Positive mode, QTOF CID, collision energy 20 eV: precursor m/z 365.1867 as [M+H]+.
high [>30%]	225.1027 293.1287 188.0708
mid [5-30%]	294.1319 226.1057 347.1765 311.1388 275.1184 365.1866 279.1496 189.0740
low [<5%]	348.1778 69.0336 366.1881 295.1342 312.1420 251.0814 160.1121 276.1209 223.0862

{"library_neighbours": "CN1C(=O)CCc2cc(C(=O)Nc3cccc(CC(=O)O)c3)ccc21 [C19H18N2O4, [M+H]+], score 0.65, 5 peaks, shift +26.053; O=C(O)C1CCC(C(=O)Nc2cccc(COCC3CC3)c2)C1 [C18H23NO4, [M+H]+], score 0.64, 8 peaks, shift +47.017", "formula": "C22H24N2O3", "neutral_losses": "H2O (water) to 347.1765", "smiles": "O=C(Nc1cccc(COCC2CC2)c1)c1cccc(NC(=O)C2CC2)c1"}
